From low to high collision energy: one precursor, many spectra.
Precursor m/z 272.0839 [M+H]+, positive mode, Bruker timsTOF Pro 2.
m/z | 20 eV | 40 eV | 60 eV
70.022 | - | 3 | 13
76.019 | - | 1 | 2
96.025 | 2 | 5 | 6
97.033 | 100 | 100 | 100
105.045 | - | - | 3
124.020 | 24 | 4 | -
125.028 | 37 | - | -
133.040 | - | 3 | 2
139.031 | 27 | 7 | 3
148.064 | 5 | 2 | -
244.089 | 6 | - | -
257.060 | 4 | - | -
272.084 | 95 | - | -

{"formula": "C14H10FN3O2", "smiles": "COc1ccc(-c2noc(-c3ccncc3F)n2)cc1", "name": "3-fluoro-4-[3-(4-methoxyphenyl)-1,2,4-oxadiazol-5-yl]pyridine"}
